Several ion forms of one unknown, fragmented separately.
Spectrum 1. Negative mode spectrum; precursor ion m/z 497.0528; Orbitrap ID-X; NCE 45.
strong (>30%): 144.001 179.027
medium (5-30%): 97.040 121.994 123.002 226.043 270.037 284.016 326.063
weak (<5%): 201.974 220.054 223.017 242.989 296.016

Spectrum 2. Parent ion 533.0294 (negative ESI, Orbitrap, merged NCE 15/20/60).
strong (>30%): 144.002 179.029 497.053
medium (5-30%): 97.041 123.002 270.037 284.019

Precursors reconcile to 498.0601 from 497.0528 as [M-H]-; 498.0600 from 533.0294 as [M+Cl]-.
Question: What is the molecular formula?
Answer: C20H20ClFN4O4S2
Question: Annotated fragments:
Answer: from the [M-H]- precursor, 284.016 C12H11ClNO3S-, 179.027 C10H8ClO-, 97.040 C4H5N2O-
Question: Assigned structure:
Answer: CCc1nc(-c2csc(S(=O)(=O)N3CCCC(C(=O)Nc4ccc(F)c(Cl)c4)C3)c2)no1
